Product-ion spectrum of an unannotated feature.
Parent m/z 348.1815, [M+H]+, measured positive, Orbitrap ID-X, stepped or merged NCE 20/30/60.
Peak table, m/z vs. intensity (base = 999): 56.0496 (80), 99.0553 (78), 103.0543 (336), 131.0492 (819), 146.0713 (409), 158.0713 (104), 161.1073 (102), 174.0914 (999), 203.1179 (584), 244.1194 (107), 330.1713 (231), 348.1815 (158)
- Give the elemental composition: C20H21N5O
- What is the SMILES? O=C1CC(c2ccccc2)N(Cc2ncnn2-c2ccccc2)CCN1
